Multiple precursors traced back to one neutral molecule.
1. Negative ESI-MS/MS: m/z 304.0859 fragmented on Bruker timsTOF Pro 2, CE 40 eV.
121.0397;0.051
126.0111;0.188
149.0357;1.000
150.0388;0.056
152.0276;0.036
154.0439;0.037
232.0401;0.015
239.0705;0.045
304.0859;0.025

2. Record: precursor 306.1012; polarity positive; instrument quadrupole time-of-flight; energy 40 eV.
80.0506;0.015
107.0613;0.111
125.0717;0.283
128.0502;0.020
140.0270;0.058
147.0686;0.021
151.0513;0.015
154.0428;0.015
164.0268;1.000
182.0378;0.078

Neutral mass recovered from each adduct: 305.0932 from 304.0859 as [M-H]-, 305.0939 from 306.1012 as [M+H]+.
1. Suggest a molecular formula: C15H16ClN3O2
2. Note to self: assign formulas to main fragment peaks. from the [M-H]- precursor, 239.0705 C13H9N3O2-, 154.0439 C8H9ClN-, 149.0357 C7H5N2O2-, 126.0111 C6H5ClN-, 121.0397 C6H5N2O-
3. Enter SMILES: CCNc1ccc(Cl)cc1C(=O)Nc1c[nH]c(=O)c(C)c1
